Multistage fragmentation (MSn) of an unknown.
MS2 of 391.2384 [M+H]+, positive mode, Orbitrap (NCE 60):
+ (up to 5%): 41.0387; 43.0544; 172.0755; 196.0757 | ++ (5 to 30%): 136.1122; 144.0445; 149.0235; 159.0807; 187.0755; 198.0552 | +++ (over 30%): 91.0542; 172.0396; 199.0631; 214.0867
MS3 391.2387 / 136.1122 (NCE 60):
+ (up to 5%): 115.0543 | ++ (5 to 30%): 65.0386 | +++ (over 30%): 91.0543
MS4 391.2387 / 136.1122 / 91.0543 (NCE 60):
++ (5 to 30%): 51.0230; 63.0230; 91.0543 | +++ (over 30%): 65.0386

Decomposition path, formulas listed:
C25H31N2O2+, minus C16H17NO2 gives C9H14N+, minus C2H7N gives C7H7+
Question: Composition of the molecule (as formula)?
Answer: C25H30N2O2
Question: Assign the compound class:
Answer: Cinnamic acids and derivatives / Hydroxycinnamic acids and derivatives
Question: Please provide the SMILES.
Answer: CC(C)c1cc(C=C(C#N)C(=O)NCCCc2ccccc2)cc(C(C)C)c1O
